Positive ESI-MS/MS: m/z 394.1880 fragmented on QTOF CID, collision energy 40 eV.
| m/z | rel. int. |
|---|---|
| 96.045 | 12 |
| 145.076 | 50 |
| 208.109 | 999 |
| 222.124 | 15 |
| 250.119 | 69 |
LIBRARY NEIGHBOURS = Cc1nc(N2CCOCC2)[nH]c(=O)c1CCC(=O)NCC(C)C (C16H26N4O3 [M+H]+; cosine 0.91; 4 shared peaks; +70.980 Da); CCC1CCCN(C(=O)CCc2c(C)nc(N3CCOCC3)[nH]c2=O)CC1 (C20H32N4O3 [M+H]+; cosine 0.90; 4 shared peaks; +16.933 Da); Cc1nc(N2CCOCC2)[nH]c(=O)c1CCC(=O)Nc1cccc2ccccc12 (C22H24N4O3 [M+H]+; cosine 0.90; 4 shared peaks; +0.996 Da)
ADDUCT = [M+H]+
FORMULA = C21H23N5O3
SMILES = Cc1nc(N2CCOCC2)[nH]c(=O)c1CCC(=O)Nc1cnc2ccccc2c1
